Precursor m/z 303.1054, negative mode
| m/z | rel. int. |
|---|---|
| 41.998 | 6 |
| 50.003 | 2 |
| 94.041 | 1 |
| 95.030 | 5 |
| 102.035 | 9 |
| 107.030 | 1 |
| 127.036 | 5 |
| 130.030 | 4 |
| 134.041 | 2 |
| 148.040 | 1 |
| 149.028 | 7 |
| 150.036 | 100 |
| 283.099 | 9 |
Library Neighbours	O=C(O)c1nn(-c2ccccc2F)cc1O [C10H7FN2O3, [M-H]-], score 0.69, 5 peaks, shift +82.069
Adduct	[M-H]-
Formula	C15H14F2N4O
Fragments	283.099 C15H12FN4O-, 150.036 C8H5FNO-, 41.998 CNO-
Neutral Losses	FH (hydrogen fluoride) to 283.099
Groups	amide, benzene ring, aryl fluoride
Smiles	O=C(Cc1ccc(F)cc1F)NC1CN(c2cnccn2)C1
Instrument	Orbitrap ID-X, MSn scans merged into one pseudo-MS2
Collision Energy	merged NCE 15/20/40/60
